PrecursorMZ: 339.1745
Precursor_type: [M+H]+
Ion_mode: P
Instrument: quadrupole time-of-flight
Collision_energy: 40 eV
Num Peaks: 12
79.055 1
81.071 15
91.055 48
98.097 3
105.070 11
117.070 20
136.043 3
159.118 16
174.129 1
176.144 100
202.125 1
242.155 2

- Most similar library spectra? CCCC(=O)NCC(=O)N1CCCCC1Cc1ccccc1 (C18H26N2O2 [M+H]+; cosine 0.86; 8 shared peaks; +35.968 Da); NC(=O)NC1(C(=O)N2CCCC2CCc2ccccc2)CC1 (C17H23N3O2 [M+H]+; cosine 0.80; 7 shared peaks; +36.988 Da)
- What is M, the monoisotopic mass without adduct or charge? 338.1664
- Elemental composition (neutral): C17H26N2O3S
- What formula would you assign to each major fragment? 176.144 C12H18N+; 159.118 C12H15+; 117.070 C9H9+; 105.070 C8H9+; 91.055 C7H7+; 81.071 C6H9+
- For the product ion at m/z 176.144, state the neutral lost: C5H9NO3S
- What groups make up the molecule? amide, sulfone, primary amine, benzene ring, piperidine
- Write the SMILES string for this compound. CC1(c2ccccc2)CCCN(C(=O)C(N)CCS(C)(=O)=O)C1
